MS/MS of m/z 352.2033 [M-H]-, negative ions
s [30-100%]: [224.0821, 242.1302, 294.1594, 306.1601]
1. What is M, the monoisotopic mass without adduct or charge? 353.2103
2. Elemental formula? C21H27N3O2
3. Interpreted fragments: 306.1601 C19H20N3O-; 242.1302 C14H16N3O-; 224.0821 C13H10N3O-
4. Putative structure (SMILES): Cc1cc(N2CCOCC2)nc2ccc(NC(=O)C3CCCCC3)cc12
5. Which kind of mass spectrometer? Orbitrap ID-X
6. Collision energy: NCE 60
